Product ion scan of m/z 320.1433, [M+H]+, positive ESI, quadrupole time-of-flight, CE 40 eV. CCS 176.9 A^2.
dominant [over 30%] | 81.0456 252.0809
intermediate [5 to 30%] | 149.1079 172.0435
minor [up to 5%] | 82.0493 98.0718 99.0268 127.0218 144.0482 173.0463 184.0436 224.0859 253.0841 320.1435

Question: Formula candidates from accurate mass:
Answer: C24H17N (-0.2 ppm), C16H21N3O2S (+1.8 ppm), C14H23FNO4P (+3.6 ppm), C8H17F4N7O2 (-6.1 ppm), C18H19F2NO2 (-7.4 ppm); 41 CHNOPSFCl formulas within 10 ppm
Question: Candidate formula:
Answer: C16H21N3O2S
Question: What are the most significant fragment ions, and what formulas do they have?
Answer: 252.0809 C11H14N3O2S+, 184.0436 C8H10NO2S+, 172.0435 C7H10NO2S+, 149.1079 C9H13N2+, 144.0482 C6H10NOS+, 127.0218 C6H7OS+, 99.0268 C5H7S+, 81.0456 C4H5N2+
Question: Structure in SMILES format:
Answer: O=C1CC2(CCSC2)C(=O)N1Cc1ccn(C2CCCC2)n1
